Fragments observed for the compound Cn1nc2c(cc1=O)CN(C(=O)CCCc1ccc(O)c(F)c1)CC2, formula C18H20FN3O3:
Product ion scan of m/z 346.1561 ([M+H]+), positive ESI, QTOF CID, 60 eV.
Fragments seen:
77.039(131)
80.050(101)
91.055(48)
94.065(50)
105.034(64)
107.060(98)
108.044(68)
109.076(63)
115.055(122)
121.076(107)
125.040(999)
135.058(60)
137.071(144)
138.079(87)
139.056(64)
145.045(73)
149.068(93)
150.066(93)
163.074(63)
164.083(223)
